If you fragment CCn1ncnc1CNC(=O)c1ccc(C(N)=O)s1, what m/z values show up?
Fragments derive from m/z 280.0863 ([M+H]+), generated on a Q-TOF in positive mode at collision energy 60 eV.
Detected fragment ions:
peak_mz & int \\
82.040 & 3 \\
82.995 & 29 \\
110.990 & 100 \\
153.996 & 8 \\
Collision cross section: 166.2
